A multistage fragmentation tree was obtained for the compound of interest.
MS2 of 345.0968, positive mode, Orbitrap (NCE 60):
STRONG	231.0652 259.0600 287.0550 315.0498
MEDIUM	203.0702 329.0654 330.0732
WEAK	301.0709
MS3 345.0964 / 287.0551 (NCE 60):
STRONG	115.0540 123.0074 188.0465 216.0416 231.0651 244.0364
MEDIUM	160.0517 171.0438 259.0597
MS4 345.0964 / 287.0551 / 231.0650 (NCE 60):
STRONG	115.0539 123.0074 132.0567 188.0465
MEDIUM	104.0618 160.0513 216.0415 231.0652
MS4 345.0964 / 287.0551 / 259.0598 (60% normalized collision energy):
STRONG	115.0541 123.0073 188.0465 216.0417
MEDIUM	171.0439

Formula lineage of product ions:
C18H17O7+, minus C3H6O gives C15H11O6+, minus C2O2 gives C13H11O4+
C18H17O7+, minus C3H6O gives C15H11O6+, minus CO gives C14H11O5+
- Precursor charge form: [M+H]+
- What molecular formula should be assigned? C18H16O7
- Class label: Phenylpropanoids and polyketides > Flavonoids
- Predicted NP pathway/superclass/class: Shikimates and Phenylpropanoids > Flavonoids > Flavonols
- SMILES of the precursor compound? c1(O)cc(OC)cc2oc(-c3ccc(OC)c(O)c3)c(OC)c(=O)c12
- Which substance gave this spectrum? Ayanin
- Occurs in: Melicope semecarpifolia, Kaempferia parviflora and 5 more
